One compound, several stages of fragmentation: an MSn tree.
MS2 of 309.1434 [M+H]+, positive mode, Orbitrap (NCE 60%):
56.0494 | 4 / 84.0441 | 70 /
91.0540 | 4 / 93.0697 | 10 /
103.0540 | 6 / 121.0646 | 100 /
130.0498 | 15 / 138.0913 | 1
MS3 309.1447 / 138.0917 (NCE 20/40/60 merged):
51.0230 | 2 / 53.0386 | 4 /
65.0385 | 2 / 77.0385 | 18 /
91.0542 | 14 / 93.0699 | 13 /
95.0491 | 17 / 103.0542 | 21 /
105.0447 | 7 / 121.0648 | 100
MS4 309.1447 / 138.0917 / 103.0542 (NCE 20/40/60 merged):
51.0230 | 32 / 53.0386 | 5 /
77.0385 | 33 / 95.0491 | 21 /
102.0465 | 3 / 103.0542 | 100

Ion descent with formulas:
C15H21N2O5+, minus C7H9NO4 gives C8H12NO+, minus H5NO gives C8H7+
FORMULA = C15H20N2O5
CLASS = 1-hydroxy-2-unsubstituted benzenoids
SMILES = CC(=O)NC(CCC(=O)O)C(=O)NCCc1ccc(O)cc1
